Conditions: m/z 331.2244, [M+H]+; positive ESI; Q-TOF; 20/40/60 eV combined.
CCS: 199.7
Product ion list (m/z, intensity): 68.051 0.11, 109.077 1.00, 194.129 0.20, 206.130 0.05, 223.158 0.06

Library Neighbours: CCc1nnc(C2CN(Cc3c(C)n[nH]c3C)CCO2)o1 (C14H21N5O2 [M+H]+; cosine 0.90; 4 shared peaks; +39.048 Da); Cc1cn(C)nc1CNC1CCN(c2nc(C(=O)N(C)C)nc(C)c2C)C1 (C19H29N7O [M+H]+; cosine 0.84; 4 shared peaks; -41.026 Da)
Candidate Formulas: C17H26N6O (+1.0 ppm), C12H26F4N6 (+4.9 ppm), C17H31FN2OS (+9.1 ppm), C9H27FN8O4 (+9.7 ppm); 18 CHNOPSFCl formulas within 10 ppm
Formula: C17H26N6O
Fragments: 194.129 C10H16N3O+, 109.077 C6H9N2+, 68.051 C4H6N+
Smiles: Cc1n[nH]c(C)c1CNCC1CCC(=O)N(C)C1c1cnn(C)c1
